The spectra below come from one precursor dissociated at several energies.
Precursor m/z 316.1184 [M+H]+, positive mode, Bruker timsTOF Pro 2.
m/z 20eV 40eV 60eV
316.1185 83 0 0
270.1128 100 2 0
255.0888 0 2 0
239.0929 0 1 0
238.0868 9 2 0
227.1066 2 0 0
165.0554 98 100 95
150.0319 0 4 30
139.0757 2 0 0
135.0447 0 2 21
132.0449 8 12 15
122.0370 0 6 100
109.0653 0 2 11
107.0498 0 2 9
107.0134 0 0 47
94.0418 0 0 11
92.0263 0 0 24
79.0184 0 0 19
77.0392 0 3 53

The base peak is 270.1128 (C16H16NO3+) when the collision energy is low and 122.0370 (C7H6O2+) when it is high.
{"fragments": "270.1128 C16H16NO3+, 165.0554 C9H9O3+, 135.0447 C8H7O2+, 132.0449 C8H6NO+, 122.0370 C7H6O2+, 109.0653 C7H9O+, 94.0418 C6H6O+, 92.0263 C6H4O+", "formula": "C17H17NO5", "smiles": "COc1ccc(C(=O)Nc2cccc(CC(=O)O)c2)c(OC)c1", "name": "2-[3-(2,4-dimethoxybenzamido)phenyl]acetic acid"}
